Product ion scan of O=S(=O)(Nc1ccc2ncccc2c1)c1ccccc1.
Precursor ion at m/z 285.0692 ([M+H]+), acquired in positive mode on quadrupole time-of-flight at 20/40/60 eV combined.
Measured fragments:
mz | I | annotation
89.0393 | 4 | 
90.0469 | 6 | 
117.0581 | 100 | 
144.0689 | 49 | C9H8N2+
285.0701 | 56 | C15H13N2O2S+
